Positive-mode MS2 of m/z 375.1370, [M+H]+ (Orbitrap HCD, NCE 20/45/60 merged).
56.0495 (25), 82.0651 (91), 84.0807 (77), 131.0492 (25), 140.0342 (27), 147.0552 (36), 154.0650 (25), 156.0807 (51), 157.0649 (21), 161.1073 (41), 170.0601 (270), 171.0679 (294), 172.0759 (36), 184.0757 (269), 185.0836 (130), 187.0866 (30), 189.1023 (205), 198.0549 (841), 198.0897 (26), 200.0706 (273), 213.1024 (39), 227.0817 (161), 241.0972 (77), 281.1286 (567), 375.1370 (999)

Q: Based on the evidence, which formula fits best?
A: C19H22N2O4S
Q: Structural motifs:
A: amide, sulfone, benzene ring, pyridine, piperidine
Q: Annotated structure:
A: CCS(=O)(=O)C1CCN(C(=O)c2cnccc2Oc2ccccc2)CC1
